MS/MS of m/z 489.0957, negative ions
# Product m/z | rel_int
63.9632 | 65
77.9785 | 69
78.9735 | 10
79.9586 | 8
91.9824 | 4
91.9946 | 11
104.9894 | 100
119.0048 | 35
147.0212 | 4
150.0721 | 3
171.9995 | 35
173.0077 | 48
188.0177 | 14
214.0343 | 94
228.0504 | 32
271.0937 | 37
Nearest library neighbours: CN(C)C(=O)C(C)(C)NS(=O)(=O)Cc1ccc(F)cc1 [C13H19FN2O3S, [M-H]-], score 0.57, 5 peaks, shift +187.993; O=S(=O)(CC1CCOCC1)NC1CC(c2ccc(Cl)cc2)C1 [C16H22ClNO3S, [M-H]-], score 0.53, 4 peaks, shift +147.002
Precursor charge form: [M+HCOO]-
Anyone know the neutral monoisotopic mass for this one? 444.0989
Which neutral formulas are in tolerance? C16H22FN6O2PS2 (+1.7 ppm), C19H22F2N2O4S2 (-3.2 ppm), C22H24ClF3S2 (+3.4 ppm), C12H22ClF5N6S2 (+4.3 ppm), C22H21F5S2 (-6.7 ppm); 344 CHNOPSFCl formulas within 10 ppm
Provide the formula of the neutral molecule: C19H22F2N2O4S2
Q: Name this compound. 1,4-bis[(4-fluorophenyl)methanesulfonyl]-2-methylpiperazine
Translate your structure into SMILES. N1(S(=O)(=O)Cc2ccc(F)cc2)CCN(S(=O)(=O)Cc2ccc(F)cc2)CC1C
Which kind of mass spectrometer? Bruker timsTOF Pro 2
CE: 60 eV
Collision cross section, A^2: 198.6
